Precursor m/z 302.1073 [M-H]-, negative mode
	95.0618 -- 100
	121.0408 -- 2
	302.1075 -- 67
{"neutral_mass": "303.1138", "candidate_formulas": "C16H18ClN3O (+2.4 ppm), C15H23Cl2NO (-3.6 ppm), C12H22N3O2PS (-8.1 ppm); 36 CHNOPSFCl formulas within 10 ppm", "formula": "C16H18ClN3O", "precursor_ion": "C16H17ClN3O-", "fragments": "95.0618 C5H7N2-", "rdbe": "9", "groups": "amide; benzene ring; pyrazole; aryl chloride", "smiles": "Cc1cc(CC(=O)NCC2(c3ccccc3Cl)CC2)n[nH]1", "instrument": "Bruker timsTOF Pro 2", "collision_energy": "stepped 20/40/60 eV", "ccs": "169.3"}
